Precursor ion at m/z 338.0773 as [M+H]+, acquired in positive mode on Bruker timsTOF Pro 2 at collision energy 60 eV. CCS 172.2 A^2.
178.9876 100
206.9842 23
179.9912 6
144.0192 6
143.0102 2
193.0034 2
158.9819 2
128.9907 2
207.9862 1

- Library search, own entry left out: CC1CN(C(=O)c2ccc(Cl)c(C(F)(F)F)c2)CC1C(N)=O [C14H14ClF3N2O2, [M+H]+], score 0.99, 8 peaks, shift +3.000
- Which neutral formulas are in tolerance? C14H15ClF3NO3 (+2.3 ppm), C14H12FN3O6 (-2.9 ppm), C13H17ClFNO6 (-8.4 ppm); 96 CHNOPSFCl formulas within 10 ppm
- Formula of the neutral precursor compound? C14H15ClF3NO3
- RDBE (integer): 6
- Structure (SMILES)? COC1CC(CO)N(C(=O)c2ccc(Cl)c(C(F)(F)F)c2)C1
- Record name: [(2S,4S)-1-[4-chloro-3-(trifluoromethyl)benzoyl]-4-methoxypyrrolidin-2-yl]methanol
